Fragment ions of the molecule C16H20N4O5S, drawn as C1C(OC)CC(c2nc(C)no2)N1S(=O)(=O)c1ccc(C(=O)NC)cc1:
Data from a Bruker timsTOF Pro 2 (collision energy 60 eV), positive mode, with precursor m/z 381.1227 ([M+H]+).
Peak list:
strong (>30%): 103.0186
medium (5-30%): 75.0232 106.0658 134.0607
weak (<5%): 77.0386 79.0546
